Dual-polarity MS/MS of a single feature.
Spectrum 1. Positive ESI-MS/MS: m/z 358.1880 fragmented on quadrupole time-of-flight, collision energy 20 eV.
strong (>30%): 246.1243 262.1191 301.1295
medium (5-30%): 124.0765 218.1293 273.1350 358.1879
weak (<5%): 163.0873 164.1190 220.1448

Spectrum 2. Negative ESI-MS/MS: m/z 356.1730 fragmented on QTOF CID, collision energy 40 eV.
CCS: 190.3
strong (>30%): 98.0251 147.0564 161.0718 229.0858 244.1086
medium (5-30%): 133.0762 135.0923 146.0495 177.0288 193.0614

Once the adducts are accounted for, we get 357.1807 from 358.1880 as [M+H]+, 357.1803 from 356.1730 as [M-H]-.
{"formula": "C18H23N5O3", "fragments": "from the [M-H]- precursor, 98.0251 C4H4NO2-", "smiles": "Cc1cc(CNC(=O)C2CC(=O)N(C3CC3)C2c2cnn(C)c2C)on1"}
